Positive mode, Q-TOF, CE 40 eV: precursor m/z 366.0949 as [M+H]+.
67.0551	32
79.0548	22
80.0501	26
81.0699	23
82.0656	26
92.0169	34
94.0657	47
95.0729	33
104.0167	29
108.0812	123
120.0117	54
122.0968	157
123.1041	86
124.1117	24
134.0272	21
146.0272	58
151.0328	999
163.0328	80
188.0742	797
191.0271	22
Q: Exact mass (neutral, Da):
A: 365.0868
Q: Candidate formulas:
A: C10H17Cl2N9O2 (-1.7 ppm), C16H19N3O3S2 (+2.3 ppm), C16H13F6NO2 (+7.1 ppm), C14H21Cl2N3O4 (-9.0 ppm), C13H12F5N5O2 (-9.6 ppm); 121 CHNOPSFCl formulas within 10 ppm
Q: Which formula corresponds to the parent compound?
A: C16H19N3O3S2
Q: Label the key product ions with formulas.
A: 188.0742 C8H14NO2S+; 151.0328 C7H7N2S+; 123.1041 C8H13N+; 122.0968 C8H12N+; 108.0812 C7H10N+
Q: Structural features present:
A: amide, sulfone, tertiary amine, benzene ring, thiazole
Q: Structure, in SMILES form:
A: O=C(CN1CCS(=O)(=O)CC1C1CC1)Nc1nc2ccccc2s1
